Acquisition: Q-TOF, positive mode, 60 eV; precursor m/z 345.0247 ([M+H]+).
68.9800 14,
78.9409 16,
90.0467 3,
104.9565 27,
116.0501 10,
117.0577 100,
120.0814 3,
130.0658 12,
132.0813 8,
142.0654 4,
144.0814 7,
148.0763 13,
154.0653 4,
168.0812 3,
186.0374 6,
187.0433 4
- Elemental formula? C12H13ClN4O2S2
- Identified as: 1-[(5-chloro-1,2,3-thiadiazol-4-yl)methyl]-2-methyl-2,3-dihydro-1H-indole-5-sulfonamide
- Structure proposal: CC1Cc2cc(S(N)(=O)=O)ccc2N1Cc1nnsc1Cl
